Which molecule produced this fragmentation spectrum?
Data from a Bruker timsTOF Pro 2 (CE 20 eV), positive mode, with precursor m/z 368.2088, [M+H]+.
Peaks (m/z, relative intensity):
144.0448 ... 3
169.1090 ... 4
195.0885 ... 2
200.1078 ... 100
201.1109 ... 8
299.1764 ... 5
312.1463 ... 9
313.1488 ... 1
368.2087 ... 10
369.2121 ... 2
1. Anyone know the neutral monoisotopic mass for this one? 367.2008
2. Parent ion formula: C20H26N5O2+
3. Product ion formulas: 312.1463 C16H18N5O2+, 299.1764 C18H23N2O2+, 200.1078 C13H14NO+, 169.1090 C7H13N4O+, 144.0448 C9H6NO+
4. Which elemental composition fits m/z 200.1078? C13H14NO+
5. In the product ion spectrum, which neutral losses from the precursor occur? C4H8 (butene) to 312.1463
6. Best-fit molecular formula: C20H25N5O2
7. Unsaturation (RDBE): 11
8. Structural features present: amide, benzene ring, indole, morpholine
9. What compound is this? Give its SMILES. c1cn(CC2CN(C(=O)c3cc4ccc(C(C)(C)C)cc4[nH]3)CCO2)nn1
